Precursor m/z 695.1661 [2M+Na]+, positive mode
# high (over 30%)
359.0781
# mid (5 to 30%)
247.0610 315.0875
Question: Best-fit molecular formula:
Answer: C16H17ClN2O4
Question: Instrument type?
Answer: Bruker timsTOF Pro 2
Question: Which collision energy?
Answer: 40 eV
Question: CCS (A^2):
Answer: 244.4
